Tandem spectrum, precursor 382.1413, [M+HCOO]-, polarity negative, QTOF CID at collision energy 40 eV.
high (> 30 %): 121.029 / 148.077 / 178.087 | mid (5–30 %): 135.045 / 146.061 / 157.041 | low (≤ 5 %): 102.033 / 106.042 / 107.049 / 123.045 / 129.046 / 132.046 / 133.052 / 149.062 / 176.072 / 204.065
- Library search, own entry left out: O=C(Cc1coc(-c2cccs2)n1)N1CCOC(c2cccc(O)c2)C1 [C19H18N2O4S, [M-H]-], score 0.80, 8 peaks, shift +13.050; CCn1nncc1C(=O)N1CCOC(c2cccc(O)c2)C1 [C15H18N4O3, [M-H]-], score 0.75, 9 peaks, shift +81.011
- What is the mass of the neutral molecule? 337.1426
- Formula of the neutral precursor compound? C19H19N3O3
- Label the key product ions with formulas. 178.087 C10H12NO2-, 157.041 C9H5N2O-, 148.077 C9H10NO-, 146.061 C9H8NO-, 135.045 C8H7O2-, 121.029 C7H5O2-, 107.049 C7H7O-, 102.033 C7H4N-
- What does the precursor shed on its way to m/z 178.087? C10H8N2O3
- Proposed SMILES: N1(C(=O)NCc2cccc(C#N)c2)CCOC(c2cccc(O)c2)C1
